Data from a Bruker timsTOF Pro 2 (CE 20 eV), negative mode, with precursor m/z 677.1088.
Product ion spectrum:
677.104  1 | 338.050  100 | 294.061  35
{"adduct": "[2M-H]-", "formula": "C15H14FNO5S", "groups": "carboxylic acid; sulfonamide; benzene ring; furan; aryl fluoride", "smiles": "Cc1oc(C(=O)O)cc1S(=O)(=O)N1CCC1c1ccc(F)cc1"}
